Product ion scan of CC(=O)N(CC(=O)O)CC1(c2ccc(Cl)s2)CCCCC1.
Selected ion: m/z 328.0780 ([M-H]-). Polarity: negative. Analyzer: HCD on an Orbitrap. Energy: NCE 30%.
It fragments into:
328.0768 (0.27) = C15H19ClNO3S-
286.0663 (0.68) = C13H17ClNO2S-
248.1102 (1.00) = C14H18NOS-
206.0994 (0.02) = C12H16NS-
177.0733 (0.05) = C11H13S-
86.0241 (0.12) = C3H4NO2-
